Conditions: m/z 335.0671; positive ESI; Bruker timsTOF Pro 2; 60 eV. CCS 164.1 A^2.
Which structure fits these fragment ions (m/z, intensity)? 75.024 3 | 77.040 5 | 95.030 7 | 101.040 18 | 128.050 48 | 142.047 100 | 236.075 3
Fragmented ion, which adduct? [M+H]+
Fragment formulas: 142.047 C7H6F2N+
Interpret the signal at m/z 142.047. C7H6F2N+
Formula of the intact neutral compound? C16H12F2N2O2S
What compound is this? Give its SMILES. S(=O)(=O)(c1cccc2cccnc12)N(C)c1cc(F)ccc1F
